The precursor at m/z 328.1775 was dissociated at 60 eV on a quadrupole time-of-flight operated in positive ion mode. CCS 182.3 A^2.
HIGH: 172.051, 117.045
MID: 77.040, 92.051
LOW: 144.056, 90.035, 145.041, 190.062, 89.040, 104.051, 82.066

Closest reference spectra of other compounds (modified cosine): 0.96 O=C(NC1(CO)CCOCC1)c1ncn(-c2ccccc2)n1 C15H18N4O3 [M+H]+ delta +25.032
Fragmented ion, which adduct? [M+H]+
How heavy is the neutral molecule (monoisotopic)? 327.1695
Formula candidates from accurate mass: C14H22FN5O3 (-1.4 ppm), C17H21N5O2 (+2.1 ppm), C11H23F2N5O4 (-4.9 ppm), C12H27FN3O4P (-6.4 ppm), C10H26N5O5P (+9.4 ppm); 30 CHNOPSFCl formulas within 10 ppm
What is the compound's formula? C17H21N5O2
Peak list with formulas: 172.051 C9H6N3O+, 144.056 C8H6N3+, 92.051 C6H6N+, 90.035 C6H4N+, 77.040 C6H5+
Identify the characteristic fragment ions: 77.040 = phenyl
Which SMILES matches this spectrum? CNC(=O)CC1CCN(C(=O)c2ncn(-c3ccccc3)n2)CC1
